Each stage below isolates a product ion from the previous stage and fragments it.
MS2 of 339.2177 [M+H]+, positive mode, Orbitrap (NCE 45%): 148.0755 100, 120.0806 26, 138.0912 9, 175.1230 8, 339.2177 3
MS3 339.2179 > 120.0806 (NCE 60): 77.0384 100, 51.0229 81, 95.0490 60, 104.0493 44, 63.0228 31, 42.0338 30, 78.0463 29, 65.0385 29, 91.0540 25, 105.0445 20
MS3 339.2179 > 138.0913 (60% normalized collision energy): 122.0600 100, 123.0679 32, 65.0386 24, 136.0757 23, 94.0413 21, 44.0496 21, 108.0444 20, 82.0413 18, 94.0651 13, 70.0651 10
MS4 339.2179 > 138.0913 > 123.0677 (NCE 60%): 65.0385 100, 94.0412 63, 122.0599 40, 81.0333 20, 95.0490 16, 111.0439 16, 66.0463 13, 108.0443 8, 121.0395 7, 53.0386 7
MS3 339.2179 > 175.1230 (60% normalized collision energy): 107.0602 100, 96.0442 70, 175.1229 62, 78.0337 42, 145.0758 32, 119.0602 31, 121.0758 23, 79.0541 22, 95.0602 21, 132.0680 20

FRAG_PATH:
C20H27N4O+ -(C12H17N3O)-> C8H10N+
C20H27N4O+ -(C9H12N2O)-> C11H15N2+
FORMULA	C20H26N4O
SMILES	CN(C)c1cccc(C(=O)NCC2CCN(c3ccccn3)CC2)c1
